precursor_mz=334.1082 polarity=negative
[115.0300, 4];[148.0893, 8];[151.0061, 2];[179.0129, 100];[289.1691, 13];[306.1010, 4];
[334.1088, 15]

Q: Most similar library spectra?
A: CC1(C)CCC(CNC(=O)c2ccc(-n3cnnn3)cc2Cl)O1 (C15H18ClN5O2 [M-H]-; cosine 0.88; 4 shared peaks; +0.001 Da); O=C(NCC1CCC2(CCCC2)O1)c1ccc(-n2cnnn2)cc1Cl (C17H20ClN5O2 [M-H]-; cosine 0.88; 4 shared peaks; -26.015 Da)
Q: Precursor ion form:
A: [M-H]-
Q: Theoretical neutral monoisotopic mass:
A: 335.1149
Q: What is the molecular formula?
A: C15H18ClN5O2
Q: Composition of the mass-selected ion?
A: C15H17ClN5O2-
Q: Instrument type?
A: Bruker timsTOF Pro 2
Q: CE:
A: 20 eV
Q: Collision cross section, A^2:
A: 183.2
